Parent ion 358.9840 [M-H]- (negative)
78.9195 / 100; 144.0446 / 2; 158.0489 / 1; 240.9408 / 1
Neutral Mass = 359.9910
Formula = C16H10BrFN2O2
Smiles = c1cc(F)cc(C(=O)Nc2cc(-c3ccccc3)on2)c1Br
Name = 2-bromo-5-fluoro-N-(5-phenyl-1,2-oxazol-3-yl)benzamide
Instrument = Bruker timsTOF Pro 2
Collision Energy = 60 eV
Ccs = 175.5
